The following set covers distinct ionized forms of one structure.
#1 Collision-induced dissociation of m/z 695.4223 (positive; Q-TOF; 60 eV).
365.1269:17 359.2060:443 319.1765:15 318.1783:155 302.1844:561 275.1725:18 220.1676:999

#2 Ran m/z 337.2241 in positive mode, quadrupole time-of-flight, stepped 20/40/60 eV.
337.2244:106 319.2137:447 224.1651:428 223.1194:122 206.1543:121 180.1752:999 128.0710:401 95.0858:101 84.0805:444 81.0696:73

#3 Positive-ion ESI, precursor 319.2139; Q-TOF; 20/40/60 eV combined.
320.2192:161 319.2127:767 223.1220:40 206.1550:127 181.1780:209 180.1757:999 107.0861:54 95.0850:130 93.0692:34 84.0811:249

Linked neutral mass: 336.2165 from 695.4223 as [2M+Na]+; 336.2168 from 337.2241 as [M+H]+; 336.2172 from 319.2139 as [M+H-H2O]+
{"formula": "C17H28N4O3", "fragments": "from the [2M+Na]+ precursor, 359.2060 C17H28N4NaO3+; 220.1676 C12H23NNaO+", "smiles": "C1(C2CCCCN2C(=O)NCc2nonc2C)CC(C)CCC1O"}
